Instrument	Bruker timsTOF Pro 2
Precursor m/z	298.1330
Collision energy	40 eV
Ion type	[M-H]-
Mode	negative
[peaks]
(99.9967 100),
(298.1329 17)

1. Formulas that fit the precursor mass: C14H22ClN3O2 (+0.7 ppm), C9H23Cl2N7 (+3.6 ppm), C10H15F2N9 (-5.3 ppm), C20H17N3 (-6.6 ppm), C9H22FN5O3S (-8.2 ppm); 26 CHNOPSFCl formulas within 10 ppm
2. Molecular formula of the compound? C14H22ClN3O2
3. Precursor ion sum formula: C14H21ClN3O2-
4. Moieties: amide; methoxy; tertiary amine; piperidine; aryl chloride
5. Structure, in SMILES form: COCCN1CCC(CNC(=O)c2cc(Cl)c[nH]2)CC1
